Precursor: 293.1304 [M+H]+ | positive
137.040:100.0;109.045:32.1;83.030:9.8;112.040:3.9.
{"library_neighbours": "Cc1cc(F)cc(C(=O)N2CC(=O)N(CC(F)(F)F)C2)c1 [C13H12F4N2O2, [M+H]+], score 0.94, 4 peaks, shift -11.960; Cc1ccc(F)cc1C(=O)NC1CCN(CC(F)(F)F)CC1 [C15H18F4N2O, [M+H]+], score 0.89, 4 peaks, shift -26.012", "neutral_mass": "292.1223", "formula": "C15H17FN2O3", "fragments": "137.040 C8H6FO+, 109.045 C7H6F+", "diagnostic_ions": "109.045 = fluorobenzyl", "smiles": "Cc1cc(F)ccc1C(=O)NCCCN1C(=O)CCC1=O", "instrument": "Bruker timsTOF Pro 2", "collision_energy": "stepped 20/40/60 eV", "ccs": "168.0"}
